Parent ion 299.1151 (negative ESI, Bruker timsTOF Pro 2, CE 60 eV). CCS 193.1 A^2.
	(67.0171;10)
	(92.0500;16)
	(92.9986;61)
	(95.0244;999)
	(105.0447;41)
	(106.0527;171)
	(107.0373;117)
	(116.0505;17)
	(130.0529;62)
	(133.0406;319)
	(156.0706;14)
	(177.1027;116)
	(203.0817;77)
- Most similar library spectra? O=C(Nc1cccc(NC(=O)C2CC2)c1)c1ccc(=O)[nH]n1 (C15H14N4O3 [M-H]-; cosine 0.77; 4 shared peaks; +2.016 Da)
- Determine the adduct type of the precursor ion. [M-H]-
- What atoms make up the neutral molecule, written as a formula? C15H16N4O3
- Annotated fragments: 203.0817 C11H11N2O2-; 177.1027 C10H13N2O-; 133.0406 C7H5N2O-; 105.0447 C6H5N2-; 95.0244 C4H3N2O-
- Proposed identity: N-[4-(2-methylpropanamido)phenyl]-6-oxo-1,6-dihydropyridazine-3-carboxamide
- Proposed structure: N(C(=O)c1ccc(=O)[nH]n1)c1ccc(NC(=O)C(C)C)cc1
